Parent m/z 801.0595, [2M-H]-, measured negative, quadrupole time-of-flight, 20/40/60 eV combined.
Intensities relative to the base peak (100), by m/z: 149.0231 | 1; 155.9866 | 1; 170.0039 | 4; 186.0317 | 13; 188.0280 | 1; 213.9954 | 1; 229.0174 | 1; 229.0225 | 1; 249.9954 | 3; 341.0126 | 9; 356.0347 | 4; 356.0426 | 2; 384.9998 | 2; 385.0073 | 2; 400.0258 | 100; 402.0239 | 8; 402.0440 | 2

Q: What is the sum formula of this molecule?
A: C16H16ClNO7S
Q: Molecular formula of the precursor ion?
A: C32H31Cl2N2O14S2-
Q: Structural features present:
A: carboxylic acid, methoxy, aniline nitrogen, sulfonamide, benzene ring, aryl chloride
Q: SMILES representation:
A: COc1cc(OC)c(NS(=O)(=O)c2cc(C(=O)O)ccc2OC)cc1Cl
